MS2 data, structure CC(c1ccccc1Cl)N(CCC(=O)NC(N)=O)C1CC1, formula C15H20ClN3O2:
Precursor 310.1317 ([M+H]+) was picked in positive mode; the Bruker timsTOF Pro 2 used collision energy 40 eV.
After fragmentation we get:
# dominant, > 30 %
139.032 [C8H8Cl+]	103.055 [C8H7+]
# intermediate, 5–30 %
77.040 [C6H5+]
# minor, ≤ 5 %
155.083 [C7H11N2O2+]	70.066 [C4H8N+]
